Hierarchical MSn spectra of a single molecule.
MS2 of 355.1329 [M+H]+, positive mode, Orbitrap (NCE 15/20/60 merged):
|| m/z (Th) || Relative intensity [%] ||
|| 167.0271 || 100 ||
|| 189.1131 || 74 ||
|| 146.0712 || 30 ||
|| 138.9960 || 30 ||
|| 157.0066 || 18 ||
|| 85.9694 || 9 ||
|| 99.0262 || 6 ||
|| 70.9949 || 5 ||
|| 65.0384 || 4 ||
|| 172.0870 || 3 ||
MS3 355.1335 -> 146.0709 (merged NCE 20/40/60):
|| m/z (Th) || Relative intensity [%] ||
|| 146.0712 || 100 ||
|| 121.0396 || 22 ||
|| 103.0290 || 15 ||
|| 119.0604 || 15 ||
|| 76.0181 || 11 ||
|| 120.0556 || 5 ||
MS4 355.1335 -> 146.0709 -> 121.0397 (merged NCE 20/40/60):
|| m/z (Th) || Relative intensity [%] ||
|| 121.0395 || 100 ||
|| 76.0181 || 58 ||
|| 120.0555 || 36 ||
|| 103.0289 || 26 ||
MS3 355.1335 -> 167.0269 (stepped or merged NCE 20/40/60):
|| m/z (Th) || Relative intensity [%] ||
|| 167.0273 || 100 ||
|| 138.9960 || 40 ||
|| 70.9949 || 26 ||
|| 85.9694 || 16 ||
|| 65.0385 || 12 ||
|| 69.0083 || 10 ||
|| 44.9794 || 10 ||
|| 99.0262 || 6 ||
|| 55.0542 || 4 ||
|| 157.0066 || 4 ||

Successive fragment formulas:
C17H19N6OS+ -(C9H11N3OS)-> C8H8N3+
C17H19N6OS+ -(C10H12N4)-> C7H7N2OS+
Question: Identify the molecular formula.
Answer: C17H18N6OS
Question: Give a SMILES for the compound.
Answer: N#Cc1ccc(N2CCN(C(=O)Nc3nc(C4CC4)cs3)CC2)nc1
